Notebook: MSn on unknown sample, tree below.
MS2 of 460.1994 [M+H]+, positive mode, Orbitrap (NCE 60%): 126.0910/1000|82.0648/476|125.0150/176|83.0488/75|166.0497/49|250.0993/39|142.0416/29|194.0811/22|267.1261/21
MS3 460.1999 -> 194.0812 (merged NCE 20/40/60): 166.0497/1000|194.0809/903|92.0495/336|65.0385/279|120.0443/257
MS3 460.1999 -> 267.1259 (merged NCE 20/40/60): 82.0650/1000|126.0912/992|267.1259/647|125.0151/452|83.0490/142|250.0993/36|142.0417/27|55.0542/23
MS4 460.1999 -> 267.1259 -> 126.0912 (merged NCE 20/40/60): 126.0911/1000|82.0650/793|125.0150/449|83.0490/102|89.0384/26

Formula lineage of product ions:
C24H31ClN3O4+ -(C14H19ClN2O)-> C10H12NO3+
C24H31ClN3O4+ -(C10H11NO3)-> C14H20ClN2O+ -(C7H8ClN)-> C7H12NO+
Question: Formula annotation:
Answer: C24H30ClN3O4
Question: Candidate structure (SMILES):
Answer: CCOC(=O)c1c(C)[nH]c(C(=O)N2CCC(CC(=O)NCc3ccccc3Cl)CC2)c1C
